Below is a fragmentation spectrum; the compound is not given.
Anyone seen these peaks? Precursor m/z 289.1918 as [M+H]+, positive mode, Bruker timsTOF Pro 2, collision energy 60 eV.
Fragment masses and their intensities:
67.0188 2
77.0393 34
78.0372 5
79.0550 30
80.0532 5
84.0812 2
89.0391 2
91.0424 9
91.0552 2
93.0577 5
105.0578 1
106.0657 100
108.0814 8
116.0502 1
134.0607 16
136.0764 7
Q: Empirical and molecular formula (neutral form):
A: C17H24N2O2
Q: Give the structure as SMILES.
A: Cc1ccc(C(=O)N2CCCC(OCC3CC3)C2)c(C)n1
